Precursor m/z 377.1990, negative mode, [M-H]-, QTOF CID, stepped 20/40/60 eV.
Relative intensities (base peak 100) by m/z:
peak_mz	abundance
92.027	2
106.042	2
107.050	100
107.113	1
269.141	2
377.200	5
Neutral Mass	378.2056
Precursor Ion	C22H25N4O2-
Fragments	107.050 C7H7O-
Formula	C22H26N4O2
Rdbe	12
Groups	amide, benzene ring, pyridine, pyrazole
Smiles	c1(C)cccc(OCCNC(=O)c2cc(C3CC3)nc3c2cnn3C(C)C)c1
